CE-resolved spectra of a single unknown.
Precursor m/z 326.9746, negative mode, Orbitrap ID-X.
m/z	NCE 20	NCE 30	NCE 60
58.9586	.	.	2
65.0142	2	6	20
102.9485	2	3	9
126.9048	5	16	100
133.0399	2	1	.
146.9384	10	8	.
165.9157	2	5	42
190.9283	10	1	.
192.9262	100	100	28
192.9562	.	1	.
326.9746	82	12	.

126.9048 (I-) becomes the base peak at high energy, while 192.9262 (C3H2IN2-) holds that role at low energy.
Adduct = [M-H]-
Fragments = 192.9262 C3H2IN2-; 126.9048 I-; 65.0142 C3HN2-
Formula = C10H9IN4O
Smiles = O=C(NCc1ccccn1)c1[nH]ncc1I
